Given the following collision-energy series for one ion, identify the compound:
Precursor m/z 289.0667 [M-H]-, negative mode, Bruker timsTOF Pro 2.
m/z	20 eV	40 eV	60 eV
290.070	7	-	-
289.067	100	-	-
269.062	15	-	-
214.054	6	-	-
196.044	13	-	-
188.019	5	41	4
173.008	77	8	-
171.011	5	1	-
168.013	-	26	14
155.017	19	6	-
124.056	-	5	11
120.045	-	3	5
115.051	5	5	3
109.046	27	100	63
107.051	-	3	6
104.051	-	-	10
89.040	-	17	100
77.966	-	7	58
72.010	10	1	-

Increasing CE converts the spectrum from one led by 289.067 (C11H14FN2O4S-) to one led by 89.040 (C7H5-).
Question: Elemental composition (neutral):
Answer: C11H15FN2O4S
Question: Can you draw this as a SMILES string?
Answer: C(NS(=O)(=O)c1ccc(C)cc1F)C(=O)NCCO
